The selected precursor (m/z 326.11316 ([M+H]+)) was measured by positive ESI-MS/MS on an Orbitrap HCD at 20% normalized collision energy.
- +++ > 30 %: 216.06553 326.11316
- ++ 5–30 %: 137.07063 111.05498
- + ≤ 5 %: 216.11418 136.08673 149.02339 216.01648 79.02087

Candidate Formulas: C9H16F5N3O4 (-0.7 ppm), C17H15N3O4 (-1.1 ppm), C11H24N3O2PS2 (+3.5 ppm); 29 CHNOPSFCl formulas within 5 ppm
Formula: C17H15N3O4
Smiles: Cc1ccc(=O)n(CCNC(=O)c2cc(=O)c3ccccc3o2)n1
